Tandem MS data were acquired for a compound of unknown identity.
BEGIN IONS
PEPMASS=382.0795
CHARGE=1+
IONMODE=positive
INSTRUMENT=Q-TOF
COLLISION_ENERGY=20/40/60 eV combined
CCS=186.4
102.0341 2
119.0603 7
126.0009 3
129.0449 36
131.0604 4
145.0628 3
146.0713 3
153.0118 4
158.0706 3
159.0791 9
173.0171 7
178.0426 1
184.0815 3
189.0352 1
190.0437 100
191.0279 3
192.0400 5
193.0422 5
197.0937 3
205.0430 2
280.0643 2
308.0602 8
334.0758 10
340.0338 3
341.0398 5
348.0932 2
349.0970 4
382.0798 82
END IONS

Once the [M+H]+ adduct is accounted for, M = 382.0795 - 1.0073 = 381.0722 Da.
A 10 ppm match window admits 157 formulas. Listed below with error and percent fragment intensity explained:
C13H18F2N3O4PS -0.4 ppm, 98%
C12H14F3N5O4S +1.0 ppm, 98%
C18H15N5OS2 +1.1 ppm, 95%
Result: C18H15N5OS2 (+1.1 ppm, RDBE 14). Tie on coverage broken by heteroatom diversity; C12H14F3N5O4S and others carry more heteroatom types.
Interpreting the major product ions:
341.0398 C15H11N5OS2+, loss of C3H5
193.0422 C9H9N2OS+, loss of C9H7N3S
190.0437 C9H8N3S+, loss of C9H8N2OS
173.0171 C9H5N2S+, loss of C9H11N3OS
158.0706 C9H8N3+, loss of C9H8N2OS2
153.0118 C6H5N2OS+, loss of C12H11N3S
146.0713 C8H8N3+, loss of C10H8N2OS2
131.0604 C8H7N2+, loss of C10H9N3OS2
129.0449 C8H5N2+, loss of C10H11N3OS2
Interpreted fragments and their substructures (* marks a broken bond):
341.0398 *n1c(SCc2nc(N)c3ccccc3n2)nc2ccsc2c1=O
193.0422 *c1nc2ccsc2c(=O)n1CC=C
190.0437 *SCc1nc(N)c2ccccc2n1
173.0171 *SCc1nc(*)c2ccccc2n1
This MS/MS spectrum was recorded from C=CCn1c(SCc2nc(N)c3ccccc3n2)nc2ccsc2c1=O, which has the formula C18H15N5OS2.
